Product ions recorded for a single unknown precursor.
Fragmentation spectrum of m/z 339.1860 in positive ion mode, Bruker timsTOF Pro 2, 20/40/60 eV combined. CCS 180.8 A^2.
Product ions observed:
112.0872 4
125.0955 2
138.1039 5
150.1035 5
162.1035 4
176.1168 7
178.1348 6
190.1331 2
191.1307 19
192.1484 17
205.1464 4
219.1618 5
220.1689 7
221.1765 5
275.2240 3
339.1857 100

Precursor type [M+H]+; M(neutral) = 339.1860 - 1.0073 = 338.1787 Da.
34 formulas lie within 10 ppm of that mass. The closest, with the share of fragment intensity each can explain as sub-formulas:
C14H20F2N8 +2.4 ppm, 97%
C16H26N4O2S +3.2 ppm, 100%
C13H22N8O3 -8.2 ppm, 97%
C17H27N2O3P +8.3 ppm, 97%
Fragment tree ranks C16H26N4O2S first (+3.2 ppm, RDBE 6).
Main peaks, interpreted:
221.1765 C12H21N4+, loss of C4H6O2S
219.1618 C12H19N4+, loss of C4H8O2S
205.1464 C11H17N4+, loss of C5H10O2S
192.1484 C11H18N3+, loss of C5H9NO2S
191.1307 C10H15N4+, loss of C6H12O2S
178.1348 C10H16N3+, loss of C6H11NO2S
176.1168 C10H14N3+, loss of C6H13NO2S
150.1035 C8H12N3+, loss of C8H15NO2S
138.1039 C7H12N3+, loss of C9H15NO2S
Compound: rac-5-[(3R,4R)-1-(but-3-ene-1-sulfonyl)-4-cyclopropylpyrrolidin-3-yl]-3-(propan-2-yl)-1H-1,2,4-triazole. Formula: C16H26N4O2S. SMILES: C=CCCS(=O)(=O)N1CC(c2nc(C(C)C)n[nH]2)C(C2CC2)C1.
